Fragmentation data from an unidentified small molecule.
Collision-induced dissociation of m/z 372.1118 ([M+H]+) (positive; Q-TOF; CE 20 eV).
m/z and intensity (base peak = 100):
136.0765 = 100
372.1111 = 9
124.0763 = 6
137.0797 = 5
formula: C19H18ClN3O3
smiles: Cc1cc(C)c(CNC(=O)c2c(-c3ccccc3Cl)noc2C)c(=O)[nH]1
name: 3-(2-chlorophenyl)-N-[(4,6-dimethyl-2-oxo-1,2-dihydropyridin-3-yl)methyl]-5-methyl-1,2-oxazole-4-carboxamide
